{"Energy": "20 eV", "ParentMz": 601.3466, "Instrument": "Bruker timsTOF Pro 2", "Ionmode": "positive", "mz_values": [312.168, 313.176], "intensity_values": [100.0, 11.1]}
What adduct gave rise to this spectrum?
[2M+Na]+
Empirical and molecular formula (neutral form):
C16H23N3O2
Formula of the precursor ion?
C32H46N6NaO4+
